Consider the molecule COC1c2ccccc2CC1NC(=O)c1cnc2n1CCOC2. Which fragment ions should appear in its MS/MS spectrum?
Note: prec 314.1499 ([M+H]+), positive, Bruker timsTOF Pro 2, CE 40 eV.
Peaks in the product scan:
{282.1244[100]; 198.0796[13]; 151.0508[42]; 131.0733[13]; 130.0655[14]; 125.0711[40]; 124.0637[74]; 95.0609[21]}
CCS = 179.8
